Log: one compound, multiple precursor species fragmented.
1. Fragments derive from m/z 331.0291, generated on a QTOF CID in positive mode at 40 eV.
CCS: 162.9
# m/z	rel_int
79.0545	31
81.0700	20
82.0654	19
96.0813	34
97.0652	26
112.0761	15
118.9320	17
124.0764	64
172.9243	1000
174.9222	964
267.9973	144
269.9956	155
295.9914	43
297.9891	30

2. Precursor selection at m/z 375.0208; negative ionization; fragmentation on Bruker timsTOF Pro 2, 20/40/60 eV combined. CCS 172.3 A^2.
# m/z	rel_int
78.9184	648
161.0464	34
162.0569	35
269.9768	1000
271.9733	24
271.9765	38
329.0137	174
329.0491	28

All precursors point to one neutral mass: 330.0218 from 331.0291 as [M+H]+, 330.0226 from 375.0208 as [M+HCOO]-.
1. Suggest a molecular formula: C12H15BrN2O4
2. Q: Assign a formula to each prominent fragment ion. from the [M+H]+ precursor, 295.9914 C12H11BrNO3+, 267.9973 C11H11BrNO2+, 172.9243 C5H2BrO2+, 124.0764 C7H10NO+, 96.0813 C6H10N+
3. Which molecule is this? 2-[1-(4-bromofuran-2-carbonyl)-3-hydroxypiperidin-3-yl]acetamide
4. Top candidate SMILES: NC(=O)CC1(O)CCCN(C(=O)c2cc(Br)co2)C1
